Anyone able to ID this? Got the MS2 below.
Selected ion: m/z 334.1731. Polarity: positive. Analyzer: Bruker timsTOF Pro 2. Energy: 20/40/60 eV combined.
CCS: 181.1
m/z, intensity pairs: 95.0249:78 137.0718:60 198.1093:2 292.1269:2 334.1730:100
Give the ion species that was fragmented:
[M+H]+
How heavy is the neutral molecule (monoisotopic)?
333.1653
Ion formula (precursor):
C18H22F2N3O+
MS2 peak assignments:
137.0718 C7H9N2O+; 95.0249 C4H3N2O+
The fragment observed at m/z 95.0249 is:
C4H3N2O+
Neutral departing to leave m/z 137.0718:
C11H13F2N
What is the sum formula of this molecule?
C18H21F2N3O
What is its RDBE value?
9
Detected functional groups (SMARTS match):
amide; benzene ring; piperidine; pyrazole; aryl fluoride
2D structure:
CC(C)n1ccc(C(=O)N2CCC(c3ccc(F)c(F)c3)CC2)n1
